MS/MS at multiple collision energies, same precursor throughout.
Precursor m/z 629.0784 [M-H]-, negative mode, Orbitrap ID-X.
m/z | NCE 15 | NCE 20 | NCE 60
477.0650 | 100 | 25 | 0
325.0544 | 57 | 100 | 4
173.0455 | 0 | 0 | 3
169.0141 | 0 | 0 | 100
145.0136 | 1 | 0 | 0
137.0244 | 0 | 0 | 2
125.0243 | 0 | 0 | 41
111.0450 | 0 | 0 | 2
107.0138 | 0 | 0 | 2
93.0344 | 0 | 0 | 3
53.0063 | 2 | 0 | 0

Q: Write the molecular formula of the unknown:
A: C28H22O17
Q: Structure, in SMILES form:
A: Oc1c(O)cc(C(=O)OC2CC(C(=O)O)=CC(O)C2O)cc1OC(=O)c1cc(O)c(O)c(OC(=O)c2cc(O)c(O)c(O)c2)c1
